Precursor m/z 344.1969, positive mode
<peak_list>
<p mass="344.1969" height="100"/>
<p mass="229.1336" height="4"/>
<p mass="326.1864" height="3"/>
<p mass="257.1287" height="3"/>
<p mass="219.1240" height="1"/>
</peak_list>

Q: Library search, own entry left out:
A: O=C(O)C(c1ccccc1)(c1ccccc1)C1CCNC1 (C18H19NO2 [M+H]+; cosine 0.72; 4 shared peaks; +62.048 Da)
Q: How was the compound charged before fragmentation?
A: [M+H]+
Q: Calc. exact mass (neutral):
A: 343.1896
Q: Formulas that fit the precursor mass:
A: C19H25N3O3 (+0.1 ppm), C12H31ClN5O2P (-2.2 ppm), C14H28F3N3OS (-2.6 ppm); 19 CHNOPSFCl formulas within 5 ppm
Q: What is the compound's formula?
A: C19H25N3O3
Q: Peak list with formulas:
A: 229.1336 C14H17N2O+
Q: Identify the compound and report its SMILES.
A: Cc1cccn2cc(CC(=O)N3CC(C)OC4(CCOCC4)C3)nc12
Q: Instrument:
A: Orbitrap ID-X
Q: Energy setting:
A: NCE 20
